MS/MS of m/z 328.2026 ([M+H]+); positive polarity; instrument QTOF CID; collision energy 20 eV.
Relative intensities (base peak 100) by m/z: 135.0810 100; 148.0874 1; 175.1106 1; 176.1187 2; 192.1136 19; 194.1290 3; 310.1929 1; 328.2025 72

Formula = C19H25N3O2
Smiles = COc1cc(CNc2cccnc2N2CCC(O)CC2)ccc1C
